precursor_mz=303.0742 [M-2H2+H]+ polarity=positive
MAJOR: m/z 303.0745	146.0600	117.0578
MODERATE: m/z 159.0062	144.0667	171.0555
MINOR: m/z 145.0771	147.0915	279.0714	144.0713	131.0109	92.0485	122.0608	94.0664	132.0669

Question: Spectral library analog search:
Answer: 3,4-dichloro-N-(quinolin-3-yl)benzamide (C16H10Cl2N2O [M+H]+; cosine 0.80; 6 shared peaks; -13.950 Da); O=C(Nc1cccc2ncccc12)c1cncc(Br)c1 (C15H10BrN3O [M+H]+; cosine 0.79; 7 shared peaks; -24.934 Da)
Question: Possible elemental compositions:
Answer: C16H13F3N2O (+0.7 ppm), C11H11FN8O2 (-2.2 ppm), C14H18F3O2P (-4.7 ppm), C12H20FN2O2PS (+4.9 ppm), C10H15F5N2O3 (-6.7 ppm); 53 CHNOPSFCl formulas within 10 ppm
Question: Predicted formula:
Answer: C16H13F3N2O
Question: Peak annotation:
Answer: 159.0062 C7H2F3O+, 146.0600 C9H8NO+, 144.0667 C9H8N2+, 131.0109 C6H2F3+, 117.0578 C8H7N+
Question: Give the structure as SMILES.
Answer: O=C(Nc1ccc2c(c1)CCCN2)c1ccc(F)c(F)c1F
Question: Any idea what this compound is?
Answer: 2,3,4-trifluoro-N-(1,2,3,4-tetrahydroquinolin-6-yl)benzamide
Question: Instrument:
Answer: Bruker timsTOF Pro 2
Question: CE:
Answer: stepped 20/40/60 eV
Question: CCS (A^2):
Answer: 165.5
